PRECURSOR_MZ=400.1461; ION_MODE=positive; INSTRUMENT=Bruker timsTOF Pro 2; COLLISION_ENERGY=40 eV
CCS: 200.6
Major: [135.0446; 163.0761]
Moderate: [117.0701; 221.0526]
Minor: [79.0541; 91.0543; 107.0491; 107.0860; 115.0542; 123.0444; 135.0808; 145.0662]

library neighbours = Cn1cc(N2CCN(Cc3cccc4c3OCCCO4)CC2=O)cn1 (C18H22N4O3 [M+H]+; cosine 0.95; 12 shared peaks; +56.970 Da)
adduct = [M+H]+
formula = C21H19F2N3O3
fragments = 221.0526 C11H7F2N2O+, 135.0446 C8H7O2+, 117.0701 C9H9+
diagnostic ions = 107.0491 = hydroxybenzyl
smiles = Cc1cc(C(=O)NCc2ccc3c(c2)OCCCO3)nn1-c1c(F)cccc1F
